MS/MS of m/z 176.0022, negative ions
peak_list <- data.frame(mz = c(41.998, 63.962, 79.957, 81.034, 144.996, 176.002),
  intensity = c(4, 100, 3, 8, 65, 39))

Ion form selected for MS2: [M-H]-. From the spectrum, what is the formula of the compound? C5H7NO4S. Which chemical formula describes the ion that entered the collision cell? C5H6NO4S-. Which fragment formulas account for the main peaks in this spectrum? 144.996 C5H5O3S-; 81.034 C5H5O-; 79.957 O3S-; 63.962 O2S-. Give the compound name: Cimlanod. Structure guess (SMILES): Cc1ccc(S(=O)(=O)NO)o1. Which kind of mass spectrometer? Orbitrap ID-X. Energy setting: NCE 15.
